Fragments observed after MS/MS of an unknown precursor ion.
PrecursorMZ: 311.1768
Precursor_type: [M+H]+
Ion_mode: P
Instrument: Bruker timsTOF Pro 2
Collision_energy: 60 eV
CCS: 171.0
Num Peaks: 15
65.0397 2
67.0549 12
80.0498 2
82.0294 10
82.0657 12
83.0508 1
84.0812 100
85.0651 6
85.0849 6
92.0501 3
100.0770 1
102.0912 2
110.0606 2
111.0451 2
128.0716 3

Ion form [M+H]+; neutral M computed as 311.1768 - 1.0073 = 310.1695.
formula_candidates=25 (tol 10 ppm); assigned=C16H23FN2O3; error=+0.8 ppm; rdbe=6
Peak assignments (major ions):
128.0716 C6H10NO2+, loss of C10H14FNO
85.0651 C5H9O+, loss of C11H15FN2O2
84.0812 C5H10N+, loss of C11H14FNO3; tetrahydropyridinium (piperidine type)
82.0657 C5H8N+, loss of C11H16FNO3
67.0549 C5H7+, loss of C11H17FN2O3
Everything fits OC1CCCN(C(=O)NCC(CC)Oc2ccccc2F)C1, a C16H23FN2O3 molecule.
